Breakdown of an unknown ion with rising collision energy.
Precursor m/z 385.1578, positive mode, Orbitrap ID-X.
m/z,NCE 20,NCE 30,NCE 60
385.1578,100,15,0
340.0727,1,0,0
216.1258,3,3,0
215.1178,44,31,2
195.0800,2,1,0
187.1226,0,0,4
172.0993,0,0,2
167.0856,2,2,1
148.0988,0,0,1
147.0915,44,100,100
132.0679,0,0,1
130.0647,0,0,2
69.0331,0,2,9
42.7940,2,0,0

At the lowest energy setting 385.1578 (C21H25N2O3S+) is the base peak; at the highest, 147.0915 (C9H11N2+) is.
Which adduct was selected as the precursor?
[M+H]+
Anyone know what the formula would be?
C21H24N2O3S
Output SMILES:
Cc1ccc(S(=O)(=O)Nc2ccc3c(c2)CCCN3C(=O)C2CC2)cc1C
